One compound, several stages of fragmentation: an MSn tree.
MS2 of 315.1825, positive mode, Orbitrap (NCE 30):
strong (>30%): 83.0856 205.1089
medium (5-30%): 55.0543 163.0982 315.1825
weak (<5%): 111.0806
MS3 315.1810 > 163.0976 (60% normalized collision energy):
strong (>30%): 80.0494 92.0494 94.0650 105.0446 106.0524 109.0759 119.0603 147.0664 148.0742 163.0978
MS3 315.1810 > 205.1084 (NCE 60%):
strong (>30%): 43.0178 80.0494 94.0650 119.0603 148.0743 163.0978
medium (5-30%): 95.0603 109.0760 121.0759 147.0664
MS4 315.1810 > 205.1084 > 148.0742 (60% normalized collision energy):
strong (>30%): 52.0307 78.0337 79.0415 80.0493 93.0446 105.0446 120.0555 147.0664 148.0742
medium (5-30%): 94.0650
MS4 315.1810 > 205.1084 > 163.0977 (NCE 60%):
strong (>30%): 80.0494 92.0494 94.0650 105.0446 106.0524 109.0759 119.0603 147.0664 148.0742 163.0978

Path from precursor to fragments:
C17H23N4O2+ -(C9H12O2)-> C8H11N4+
C17H23N4O2+ -(C7H10O)-> C10H13N4O+ -(C2H2O)-> C8H11N4+
adduct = [M+H]+
formula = C17H22N4O2
name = N-[4,6-DIMETHYL-3-(5-METHYL-1,2,4-OXADIAZOL-3-YL)PYRIDIN-2-YL]CYCLOHEXANECARBOXAMIDE
smiles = Cc1cc(C)c(-c2noc(C)n2)c(NC(=O)C2CCCCC2)n1
